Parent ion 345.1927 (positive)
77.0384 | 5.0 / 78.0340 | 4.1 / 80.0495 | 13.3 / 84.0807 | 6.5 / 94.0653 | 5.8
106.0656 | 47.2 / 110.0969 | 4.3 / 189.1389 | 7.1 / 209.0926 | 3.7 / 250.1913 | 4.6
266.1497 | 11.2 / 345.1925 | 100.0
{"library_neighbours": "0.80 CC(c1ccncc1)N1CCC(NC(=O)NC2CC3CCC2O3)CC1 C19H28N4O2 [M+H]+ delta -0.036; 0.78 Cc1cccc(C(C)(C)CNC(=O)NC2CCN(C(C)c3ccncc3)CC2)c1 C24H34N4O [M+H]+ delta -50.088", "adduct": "[M+H]+", "neutral_mass": "344.1848", "candidate_formulas": "C18H24N4O3 (+1.7 ppm), C15H28ClF3N2O (+3.5 ppm), C12H25N8O2P (+4.7 ppm); 43 CHNOPSFCl formulas within 10 ppm", "formula": "C18H24N4O3", "smiles": "o1cc(C(=O)NC2CCN(C(C)c3ccncc3)CC2)c(COC)n1", "name": "3-(methoxymethyl)-N-{1-[1-(pyridin-4-yl)ethyl]piperidin-4-yl}-1,2-oxazole-4-carboxamide", "instrument": "Bruker timsTOF Pro 2", "collision_energy": "stepped 20/40/60 eV", "ccs": "183.1"}
